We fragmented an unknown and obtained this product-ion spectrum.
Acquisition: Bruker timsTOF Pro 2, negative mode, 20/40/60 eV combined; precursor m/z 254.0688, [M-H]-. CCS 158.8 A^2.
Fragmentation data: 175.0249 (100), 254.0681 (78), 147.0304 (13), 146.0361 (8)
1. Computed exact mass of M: 255.0756
2. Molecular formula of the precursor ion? C12H8N5O2-
3. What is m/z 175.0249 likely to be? C7H3N4O2-
4. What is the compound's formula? C12H9N5O2
5. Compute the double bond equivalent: 11
6. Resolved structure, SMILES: O=C(Nc1nnc(-c2ccco2)[nH]1)c1ccccn1
